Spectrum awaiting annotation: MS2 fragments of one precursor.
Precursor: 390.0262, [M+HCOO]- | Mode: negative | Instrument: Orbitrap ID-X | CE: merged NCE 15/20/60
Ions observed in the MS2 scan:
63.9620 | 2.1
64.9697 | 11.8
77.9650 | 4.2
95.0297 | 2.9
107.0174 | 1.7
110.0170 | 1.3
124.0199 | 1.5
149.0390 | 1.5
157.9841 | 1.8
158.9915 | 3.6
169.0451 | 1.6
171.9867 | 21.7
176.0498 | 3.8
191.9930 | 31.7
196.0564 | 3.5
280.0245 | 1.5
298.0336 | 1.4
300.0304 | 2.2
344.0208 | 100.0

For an [M+HCOO]- ion, the uncharged species has mass 390.0262 - 44.9982 = 345.0280 Da.
Got 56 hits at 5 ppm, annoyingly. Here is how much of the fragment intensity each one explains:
C10H15ClF2N3O2PS +0.2 ppm, 100%
C14H10F3NO4S -0.8 ppm, 100%
C14H14Cl2FN3S +3.0 ppm, 100%
On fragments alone C14H10F3NO4S and C14H14Cl2FN3S are a draw. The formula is C14H10F3NO4S (-0.8 ppm, RDBE 9).
Fragments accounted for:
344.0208 C14H9F3NO4S-, loss of formic acid from the adduct (CH2O2)
77.9650 NO2S-, loss of C15H11F3O4
64.9697 HO2S-, loss of C15H10F3NO4
Product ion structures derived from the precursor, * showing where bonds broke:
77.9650 *NS(*)(=O)=O
The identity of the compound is OC(=O)c1ccc(F)c(CNS(=O)(=O)c2ccc(F)cc2F)c1, formula C14H10F3NO4S.
